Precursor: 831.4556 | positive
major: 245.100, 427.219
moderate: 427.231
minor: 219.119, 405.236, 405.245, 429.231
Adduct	[2M+Na]+
Formula	C20H29FN6O2
Precursor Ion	C40H58F2N12NaO4+
Instrument	Bruker timsTOF Pro 2
Collision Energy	20/40/60 eV combined
